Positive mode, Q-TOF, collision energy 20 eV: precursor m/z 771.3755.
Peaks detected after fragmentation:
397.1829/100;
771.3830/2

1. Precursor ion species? [2M+Na]+
2. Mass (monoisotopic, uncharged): 374.1930
3. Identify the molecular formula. C17H25F3N4O2
